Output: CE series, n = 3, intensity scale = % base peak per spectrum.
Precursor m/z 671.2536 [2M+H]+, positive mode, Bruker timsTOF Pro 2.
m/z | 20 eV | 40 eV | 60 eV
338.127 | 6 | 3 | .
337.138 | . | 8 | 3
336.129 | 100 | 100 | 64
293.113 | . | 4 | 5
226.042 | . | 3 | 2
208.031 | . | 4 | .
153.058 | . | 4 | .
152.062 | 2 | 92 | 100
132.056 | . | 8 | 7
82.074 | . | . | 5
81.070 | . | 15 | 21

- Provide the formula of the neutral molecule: C15H18FN5OS
- In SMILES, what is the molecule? O=C(CSCC1CCCC1)Nc1cc(-n2cnnn2)ccc1F
- Name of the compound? 2-[(cyclopentylmethyl)sulfanyl]-N-[2-fluoro-5-(1H-1,2,3,4-tetrazol-1-yl)phenyl]acetamide
